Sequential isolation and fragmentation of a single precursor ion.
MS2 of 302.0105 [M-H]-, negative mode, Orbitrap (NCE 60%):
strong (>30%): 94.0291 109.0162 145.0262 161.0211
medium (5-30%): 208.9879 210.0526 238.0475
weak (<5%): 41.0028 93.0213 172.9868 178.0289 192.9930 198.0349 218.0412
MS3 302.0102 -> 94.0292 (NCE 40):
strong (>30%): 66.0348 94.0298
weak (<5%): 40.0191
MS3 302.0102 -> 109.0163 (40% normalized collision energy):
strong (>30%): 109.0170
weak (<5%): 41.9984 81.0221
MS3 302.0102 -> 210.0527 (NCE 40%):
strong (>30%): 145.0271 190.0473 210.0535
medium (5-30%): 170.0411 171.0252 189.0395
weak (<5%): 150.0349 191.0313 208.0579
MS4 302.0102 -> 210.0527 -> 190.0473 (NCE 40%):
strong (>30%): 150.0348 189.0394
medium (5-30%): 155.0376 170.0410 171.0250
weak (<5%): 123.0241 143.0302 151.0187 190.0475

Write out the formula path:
C12H7F3NO3S- -(C7H3F3O2S)-> C5H4NO-
Question: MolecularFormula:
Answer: C12H8F3NO3S
Question: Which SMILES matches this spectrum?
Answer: O=S(=O)(c1cccc(C(F)(F)F)c1)c1ccc(O)cn1
